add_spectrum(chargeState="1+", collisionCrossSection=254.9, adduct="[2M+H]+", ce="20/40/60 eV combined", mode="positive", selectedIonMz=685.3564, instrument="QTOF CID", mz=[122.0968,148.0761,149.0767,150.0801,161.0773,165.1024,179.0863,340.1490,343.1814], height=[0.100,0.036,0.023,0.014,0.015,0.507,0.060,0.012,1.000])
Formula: C20H23FN2O2
Smiles: CN(C)c1cccc(C(=O)NC2(c3cccc(F)c3)CCOCC2)c1
